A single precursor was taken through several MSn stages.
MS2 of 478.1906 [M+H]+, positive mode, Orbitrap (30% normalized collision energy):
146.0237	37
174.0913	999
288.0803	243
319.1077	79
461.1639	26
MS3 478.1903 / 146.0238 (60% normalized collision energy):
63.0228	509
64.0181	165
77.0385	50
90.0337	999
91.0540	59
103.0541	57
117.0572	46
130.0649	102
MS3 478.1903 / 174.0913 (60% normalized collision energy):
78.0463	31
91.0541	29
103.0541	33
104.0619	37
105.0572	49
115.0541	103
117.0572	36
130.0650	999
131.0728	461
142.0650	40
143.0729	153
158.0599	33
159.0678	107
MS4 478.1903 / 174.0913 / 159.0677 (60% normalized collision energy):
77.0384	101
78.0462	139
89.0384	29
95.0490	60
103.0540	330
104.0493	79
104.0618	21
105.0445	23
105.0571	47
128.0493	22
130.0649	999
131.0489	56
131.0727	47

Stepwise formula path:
C25H28N5O3S+, minus C17H24N4OS gives C8H4NO2+
C25H28N5O3S+, minus C14H16N4O2S gives C11H12NO+, minus CH3 gives C10H9NO+
{"formula": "C25H27N5O3S", "name": "N-(3-{[2-(5-METHOXY-1H-INDOL-3-YL)ETHYL]CARBAMOYL}PHENYL)-5-(2-METHYLPROPYL)-1,3,4-THIADIAZOLE-2-CARBOXAMIDE", "smiles": "COc1ccc2[nH]cc(CCNC(=O)c3cccc(NC(=O)c4nnc(CC(C)C)s4)c3)c2c1"}
